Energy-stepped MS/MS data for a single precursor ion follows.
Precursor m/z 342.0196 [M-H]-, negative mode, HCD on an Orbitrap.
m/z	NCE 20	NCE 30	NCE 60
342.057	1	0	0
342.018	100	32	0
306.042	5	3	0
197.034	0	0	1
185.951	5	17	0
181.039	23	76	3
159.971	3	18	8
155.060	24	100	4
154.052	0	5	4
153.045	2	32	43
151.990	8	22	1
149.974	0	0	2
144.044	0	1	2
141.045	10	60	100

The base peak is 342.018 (C17H10Cl2N3O-) when the collision energy is low and 141.045 (C9H5N2-) when it is high.
Chemical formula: C17H11Cl2N3O. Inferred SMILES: N#Cc1cn(CC(=O)Nc2cccc(Cl)c2Cl)c2ccccc12.
